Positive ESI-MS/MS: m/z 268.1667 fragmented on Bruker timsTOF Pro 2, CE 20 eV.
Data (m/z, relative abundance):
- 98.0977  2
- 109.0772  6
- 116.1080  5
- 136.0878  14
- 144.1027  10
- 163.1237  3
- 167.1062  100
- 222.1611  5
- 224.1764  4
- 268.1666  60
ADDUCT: [M+H]+
FORMULA: C13H21N3O3
SMILES: CCCC(C(=O)O)N1CCOC(c2cnn(C)c2)C1
